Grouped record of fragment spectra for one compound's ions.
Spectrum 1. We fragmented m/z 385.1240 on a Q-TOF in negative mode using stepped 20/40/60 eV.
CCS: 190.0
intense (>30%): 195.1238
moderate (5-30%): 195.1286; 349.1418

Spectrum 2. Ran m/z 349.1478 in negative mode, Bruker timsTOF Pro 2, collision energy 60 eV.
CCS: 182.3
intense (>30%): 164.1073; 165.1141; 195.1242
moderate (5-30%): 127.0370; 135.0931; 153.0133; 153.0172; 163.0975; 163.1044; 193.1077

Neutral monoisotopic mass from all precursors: 350.1546 from 385.1240 as [M+Cl]-, 350.1551 from 349.1478 as [M-H]-.
1. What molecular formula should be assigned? C17H20F2N4O2
2. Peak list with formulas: from the [M-H]- precursor, 195.1242 C9H15N4O-, 193.1077 C9H13N4O-, 165.1141 C8H13N4-, 163.0975 C8H11N4-, 127.0370 C7H5F2-
3. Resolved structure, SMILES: n1c(COC)n[nH]c1C1CCCCN1C(=O)Cc1cccc(F)c1F
4. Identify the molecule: 2-(2,3-difluorophenyl)-1-{2-[3-(methoxymethyl)-1H-1,2,4-triazol-5-yl]piperidin-1-yl}ethan-1-one
